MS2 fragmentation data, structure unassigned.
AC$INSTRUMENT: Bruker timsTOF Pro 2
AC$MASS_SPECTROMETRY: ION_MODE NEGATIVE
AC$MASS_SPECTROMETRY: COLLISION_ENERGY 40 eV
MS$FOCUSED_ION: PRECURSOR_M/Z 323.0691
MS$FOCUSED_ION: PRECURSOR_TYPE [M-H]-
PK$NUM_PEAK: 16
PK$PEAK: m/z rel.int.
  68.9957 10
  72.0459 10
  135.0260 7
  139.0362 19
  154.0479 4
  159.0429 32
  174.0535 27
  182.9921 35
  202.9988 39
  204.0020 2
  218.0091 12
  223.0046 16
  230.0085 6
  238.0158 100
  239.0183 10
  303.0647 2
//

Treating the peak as [M-H]- leaves a neutral of 323.0691 + 1.0073 = 324.0764 Da.
My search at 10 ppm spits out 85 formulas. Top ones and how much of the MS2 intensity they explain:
C10H10ClFN10 +0.4 ppm, 93%
C15H17FN2OS2 -0.8 ppm, 93%
C14H13FN2O6 +1.9 ppm, 93%
C12H15F3N2O3S +2.6 ppm, 98%
Second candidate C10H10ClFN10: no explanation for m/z 68.9957. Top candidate C12H15F3N2O3S: CF3-.
On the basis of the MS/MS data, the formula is C12H15F3N2O3S (+2.6 ppm; 5 rings and double bonds).
Going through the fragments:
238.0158 C8H7F3NO2S-, loss of C4H7NO
223.0046 C8H6F3O2S-, loss of C4H8N2O
218.0091 C8H6F2NO2S-, loss of C4H8FNO
202.9988 C8H5F2O2S-, loss of C4H9FN2O
182.9921 C8H4FO2S-, loss of C4H10F2N2O
159.0429 C8H6F3-, loss of C4H8N2O3S
139.0362 C8H5F2-, loss of C4H9FN2O3S
72.0459 C3H6NO-, loss of C9H8F3NO2S
68.9957 CF3-, loss of C11H14N2O3S
Proposed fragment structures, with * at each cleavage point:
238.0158 *NS(=O)(=O)c1ccc(CC(F)(F)F)cc1
223.0046 *S(=O)(=O)c1ccc(CC(F)(F)F)cc1
159.0429 *c1ccc(CC(F)(F)F)cc1
72.0459 *CC(=O)NC
Match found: C12H15F3N2O3S / O=S(=O)(NCCC(=O)NC)c1ccc(CC(F)(F)F)cc1
